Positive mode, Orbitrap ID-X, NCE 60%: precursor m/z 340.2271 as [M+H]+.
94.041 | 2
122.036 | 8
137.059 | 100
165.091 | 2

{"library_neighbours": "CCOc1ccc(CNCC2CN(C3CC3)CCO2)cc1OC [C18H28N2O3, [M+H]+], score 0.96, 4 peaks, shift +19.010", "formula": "C22H29NO2", "fragments": "137.059 C8H9O2+; 122.036 C7H6O2+", "smiles": "CCOc1ccc(CNCC2(c3ccccc3)CCCC2)cc1OC"}
